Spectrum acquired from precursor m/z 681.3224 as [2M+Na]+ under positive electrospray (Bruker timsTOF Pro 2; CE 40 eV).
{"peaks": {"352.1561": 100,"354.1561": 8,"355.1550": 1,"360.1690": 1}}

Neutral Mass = 329.1661
Formula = C16H27NO4S
